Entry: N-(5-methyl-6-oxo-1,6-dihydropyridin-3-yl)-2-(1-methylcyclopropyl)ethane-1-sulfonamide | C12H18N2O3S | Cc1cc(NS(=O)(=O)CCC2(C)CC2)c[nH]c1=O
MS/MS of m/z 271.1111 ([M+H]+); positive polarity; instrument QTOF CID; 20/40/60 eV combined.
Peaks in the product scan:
strong (>30%): 96.0449 [C5H6NO+] 97.0526 107.0609 [C6H7N2+] 124.0637 [C6H8N2O+] 125.0717 [C6H9N2O+] 271.1124 [C12H19N2O3S+]
medium (5-30%): 78.0350 [C5H4N+] 80.0507 [C5H6N+]
weak (<5%): 171.0231 [C6H7N2O2S+] 207.1511
